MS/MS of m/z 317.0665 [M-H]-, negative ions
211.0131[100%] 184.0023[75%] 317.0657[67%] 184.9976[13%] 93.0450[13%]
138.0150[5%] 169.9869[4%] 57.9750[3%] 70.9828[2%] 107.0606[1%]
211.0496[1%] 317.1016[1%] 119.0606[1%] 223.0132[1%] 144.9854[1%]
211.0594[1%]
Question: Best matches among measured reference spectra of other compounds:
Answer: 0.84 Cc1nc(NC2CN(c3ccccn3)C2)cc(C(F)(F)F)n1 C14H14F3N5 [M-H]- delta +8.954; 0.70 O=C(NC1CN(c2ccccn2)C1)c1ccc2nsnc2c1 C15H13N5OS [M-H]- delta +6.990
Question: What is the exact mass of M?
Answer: 318.0751
Question: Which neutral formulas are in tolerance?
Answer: C16H14O7 (-0.6 ppm), C11H21Cl2FN2OS (+0.7 ppm), C11H17F3O5S (-3.5 ppm), C11H23ClO4S2 (+3.6 ppm), C15H12F2N4S (-4.1 ppm); 43 CHNOPSFCl formulas within 5 ppm
Question: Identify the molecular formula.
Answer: C15H12F2N4S
Question: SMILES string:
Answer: Fc1cc(F)c2nc(NC3CN(c4ccccn4)C3)sc2c1
Question: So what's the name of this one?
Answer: 4,6-difluoro-N-[1-(pyridin-2-yl)azetidin-3-yl]-1,3-benzothiazol-2-amine
Question: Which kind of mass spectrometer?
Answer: Orbitrap ID-X
Question: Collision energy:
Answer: merged NCE 20/30/60
